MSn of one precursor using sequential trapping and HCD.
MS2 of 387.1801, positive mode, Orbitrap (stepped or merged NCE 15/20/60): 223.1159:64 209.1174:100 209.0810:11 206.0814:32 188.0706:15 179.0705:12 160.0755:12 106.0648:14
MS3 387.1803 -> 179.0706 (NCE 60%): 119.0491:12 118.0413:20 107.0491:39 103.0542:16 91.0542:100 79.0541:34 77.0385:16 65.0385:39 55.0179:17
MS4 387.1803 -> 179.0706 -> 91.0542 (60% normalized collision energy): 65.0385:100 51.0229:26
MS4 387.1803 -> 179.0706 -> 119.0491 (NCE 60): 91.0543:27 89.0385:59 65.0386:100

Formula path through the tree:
C22H27O6+ -(C12H16O3)-> C10H11O3+ -(C3H4O3)-> C7H7+
C22H27O6+ -(C12H16O3)-> C10H11O3+ -(C2H4O2)-> C8H7O+
adduct	[M+H]+
formula	C22H26O6
class	Cinnamaldehydes
smiles	COc1cc(C=CC=O)ccc1OC(C)Cc1cc(OC)c(OC)c(OC)c1
